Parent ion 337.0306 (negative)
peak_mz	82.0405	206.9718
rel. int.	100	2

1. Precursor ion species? [M-H]-
2. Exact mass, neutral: 338.0378
3. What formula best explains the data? C13H15BrN4O2
4. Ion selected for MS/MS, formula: C13H14BrN4O2-
5. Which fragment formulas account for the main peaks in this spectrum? 82.0405 C3H4N3-
6. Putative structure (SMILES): COc1cc(Br)cc(C(=O)NCCn2cnnc2C)c1
7. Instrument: Orbitrap ID-X
8. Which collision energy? 30% (normalized)
